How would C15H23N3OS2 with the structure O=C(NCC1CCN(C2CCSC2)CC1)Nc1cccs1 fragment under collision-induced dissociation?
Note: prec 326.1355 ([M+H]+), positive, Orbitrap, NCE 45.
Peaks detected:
moz:87.026 intensity:100; moz:227.121 intensity:22; moz:141.102 intensity:6; moz:184.115 intensity:5; moz:44.979 intensity:4; moz:100.021 intensity:4; moz:98.096 intensity:3; moz:85.011 intensity:2
